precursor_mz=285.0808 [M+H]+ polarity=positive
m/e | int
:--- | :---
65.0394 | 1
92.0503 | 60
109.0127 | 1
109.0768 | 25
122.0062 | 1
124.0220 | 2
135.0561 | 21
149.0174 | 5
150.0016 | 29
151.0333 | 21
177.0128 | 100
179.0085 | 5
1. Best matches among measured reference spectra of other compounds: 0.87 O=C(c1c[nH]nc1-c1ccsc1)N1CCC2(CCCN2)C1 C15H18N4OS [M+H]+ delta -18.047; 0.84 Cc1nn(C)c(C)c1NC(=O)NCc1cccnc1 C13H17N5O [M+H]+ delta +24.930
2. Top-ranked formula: C14H12N4OS
3. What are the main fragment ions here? 177.0128 C8H5N2OS+, 151.0333 C7H7N2S+, 135.0561 C7H7N2O+, 109.0768 C6H9N2+, 92.0503 C6H6N+
4. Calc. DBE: 11
5. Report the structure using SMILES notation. s1c(NC(=O)NCc2ccccn2)nc2ccccc12
6. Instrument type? Bruker timsTOF Pro 2
7. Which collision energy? 40 eV
8. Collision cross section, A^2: 163.6
